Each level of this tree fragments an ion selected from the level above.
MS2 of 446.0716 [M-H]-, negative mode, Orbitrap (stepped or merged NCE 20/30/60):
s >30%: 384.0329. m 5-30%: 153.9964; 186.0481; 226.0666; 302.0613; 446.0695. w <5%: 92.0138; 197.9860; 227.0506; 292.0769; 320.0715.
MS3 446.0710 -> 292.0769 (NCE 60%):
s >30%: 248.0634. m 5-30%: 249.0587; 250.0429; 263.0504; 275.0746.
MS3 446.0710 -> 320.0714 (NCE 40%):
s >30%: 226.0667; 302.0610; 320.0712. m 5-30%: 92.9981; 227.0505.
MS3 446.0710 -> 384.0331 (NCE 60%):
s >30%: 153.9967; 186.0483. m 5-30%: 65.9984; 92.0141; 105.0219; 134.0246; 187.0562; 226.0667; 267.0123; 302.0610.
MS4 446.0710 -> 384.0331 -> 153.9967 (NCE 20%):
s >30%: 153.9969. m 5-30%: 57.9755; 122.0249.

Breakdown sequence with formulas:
C21H17FNO7S- -(C2H6O2)-> C19H11FNO5S- -(C13H7FO3)-> C6H4NO2S-
Q: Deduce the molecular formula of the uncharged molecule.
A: C21H18FNO7S
Q: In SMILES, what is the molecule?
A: O=C(OCCO)c1ccc(NS(=O)(=O)c2cccc(-c3cc(F)ccc3O)c2)cc1O
